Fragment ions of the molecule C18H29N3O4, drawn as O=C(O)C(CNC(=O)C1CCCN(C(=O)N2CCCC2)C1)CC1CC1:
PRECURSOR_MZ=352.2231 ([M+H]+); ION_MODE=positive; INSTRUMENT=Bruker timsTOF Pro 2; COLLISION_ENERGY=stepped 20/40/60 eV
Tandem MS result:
{"data": [[352.2239,1.00],[209.1295,0.53],[237.1610,0.19],[98.0607,0.18],[155.0826,0.17],[281.1512,0.14],[84.0816,0.13],[112.0764,0.11],[263.1399,0.10],[81.0704,0.08],[193.1711,0.08],[334.2141,0.08]]}
CCS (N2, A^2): 188.6
